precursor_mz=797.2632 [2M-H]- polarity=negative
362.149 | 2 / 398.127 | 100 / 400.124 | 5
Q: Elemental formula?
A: C21H22ClN3O3
Q: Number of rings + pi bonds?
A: 12
Q: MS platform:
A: Bruker timsTOF Pro 2
Q: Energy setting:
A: stepped 20/40/60 eV
Q: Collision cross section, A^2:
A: 276.3
